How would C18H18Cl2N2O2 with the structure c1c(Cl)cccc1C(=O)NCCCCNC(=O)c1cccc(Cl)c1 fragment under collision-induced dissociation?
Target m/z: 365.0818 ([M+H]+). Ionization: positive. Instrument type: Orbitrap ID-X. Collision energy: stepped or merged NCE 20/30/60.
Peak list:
138.9941; 1000 C7H4ClO+ | 210.0679; 536 C11H13ClNO+ | 72.0805; 296 C4H10N+ | 365.0814; 280 C18H19Cl2N2O2+ | 139.0053; 133 | 129.0097; 126 | 209.0840; 69 C11H14ClN2+ | 168.0210; 50 C8H7ClNO+
